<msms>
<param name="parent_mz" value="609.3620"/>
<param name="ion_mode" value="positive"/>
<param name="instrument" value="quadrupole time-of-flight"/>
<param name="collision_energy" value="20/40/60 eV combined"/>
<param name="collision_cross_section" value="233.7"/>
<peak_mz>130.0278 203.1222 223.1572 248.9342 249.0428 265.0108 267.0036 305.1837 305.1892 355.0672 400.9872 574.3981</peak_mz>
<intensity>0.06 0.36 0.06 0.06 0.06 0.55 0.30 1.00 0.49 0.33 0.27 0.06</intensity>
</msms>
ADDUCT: [2M+H]+
FORMULA: C17H24N2O3
SMILES: O=C(c1ccccc1COC1CCOCC1)N1CCNCC1
